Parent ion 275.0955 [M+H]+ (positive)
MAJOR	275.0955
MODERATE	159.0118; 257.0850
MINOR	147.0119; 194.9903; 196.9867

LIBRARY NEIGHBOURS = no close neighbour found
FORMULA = C12H16ClFN2O2
FRAGMENTS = 257.0850 C12H15ClFN2O+, 159.0118 C6H5ClFN2+
NEUTRAL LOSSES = H2O (water) to 257.0850
SMILES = OC1(CCNc2c(F)cncc2Cl)CCOCC1
INSTRUMENT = Orbitrap ID-X
COLLISION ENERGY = NCE 20
